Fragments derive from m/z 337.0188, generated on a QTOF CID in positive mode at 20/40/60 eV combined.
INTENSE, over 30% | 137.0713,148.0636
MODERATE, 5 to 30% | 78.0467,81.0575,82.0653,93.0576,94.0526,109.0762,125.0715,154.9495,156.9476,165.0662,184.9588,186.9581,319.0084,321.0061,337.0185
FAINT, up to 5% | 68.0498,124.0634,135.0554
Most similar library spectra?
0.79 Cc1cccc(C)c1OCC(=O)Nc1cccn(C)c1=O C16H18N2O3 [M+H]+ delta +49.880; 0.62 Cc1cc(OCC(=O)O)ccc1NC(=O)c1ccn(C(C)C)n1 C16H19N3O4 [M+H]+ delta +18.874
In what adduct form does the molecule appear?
[M+H]+
Q: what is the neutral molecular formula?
C14H13BrN2O3
Label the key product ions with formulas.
319.0084 C14H12BrN2O2+, 165.0662 C8H9N2O2+, 154.9495 C6H4Br+, 148.0636 C8H8N2O+, 137.0713 C7H9N2O+, 125.0715 C6H9N2O+, 109.0762 C6H9N2+, 81.0575 C5H7N+
Neutral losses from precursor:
H2O (water) to 319.0084
Which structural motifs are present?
amide, benzene ring, pyridine, aryl bromide
Annotation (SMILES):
Cn1cccc(NC(=O)COc2ccc(Br)cc2)c1=O
